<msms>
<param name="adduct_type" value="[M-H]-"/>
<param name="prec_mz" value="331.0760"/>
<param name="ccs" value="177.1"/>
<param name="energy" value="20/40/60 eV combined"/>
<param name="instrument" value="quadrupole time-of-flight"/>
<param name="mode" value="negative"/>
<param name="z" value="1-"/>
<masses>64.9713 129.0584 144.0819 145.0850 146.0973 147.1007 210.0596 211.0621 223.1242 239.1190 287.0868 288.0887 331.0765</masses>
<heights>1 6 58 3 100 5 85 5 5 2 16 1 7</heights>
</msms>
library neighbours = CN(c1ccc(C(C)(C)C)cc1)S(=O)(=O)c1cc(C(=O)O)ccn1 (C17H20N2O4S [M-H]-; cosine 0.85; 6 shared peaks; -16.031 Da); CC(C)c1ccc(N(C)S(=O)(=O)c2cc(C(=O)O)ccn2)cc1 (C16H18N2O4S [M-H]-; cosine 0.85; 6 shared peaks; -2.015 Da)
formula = C16H16N2O4S
precursor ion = C16H15N2O4S-
smiles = CCc1ccc2c(c1)CCN2S(=O)(=O)c1cc(C(=O)O)ccn1
